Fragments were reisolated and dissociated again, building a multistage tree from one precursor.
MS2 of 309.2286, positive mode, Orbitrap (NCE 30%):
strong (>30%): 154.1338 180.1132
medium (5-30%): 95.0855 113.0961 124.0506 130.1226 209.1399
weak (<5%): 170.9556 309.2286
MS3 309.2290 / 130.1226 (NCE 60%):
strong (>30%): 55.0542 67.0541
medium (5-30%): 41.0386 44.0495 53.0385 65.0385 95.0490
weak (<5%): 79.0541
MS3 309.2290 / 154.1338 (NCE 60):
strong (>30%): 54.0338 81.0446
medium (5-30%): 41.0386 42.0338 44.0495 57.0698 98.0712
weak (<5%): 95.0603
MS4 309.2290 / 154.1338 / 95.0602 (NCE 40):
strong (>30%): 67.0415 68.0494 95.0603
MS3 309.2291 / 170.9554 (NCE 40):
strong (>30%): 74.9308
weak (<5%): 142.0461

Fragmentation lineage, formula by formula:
C16H29N4O2+, minus C9H13N3O gives C7H16NO+
C16H29N4O2+, minus C8H13NO2 gives C8H16N3+, minus C3H9N gives C5H7N2+
ADDUCT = [M+H]+
FORMULA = C16H28N4O2
SMILES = CCCCn1ncc(NC(=O)NCC2CCOC(C)C2)c1C
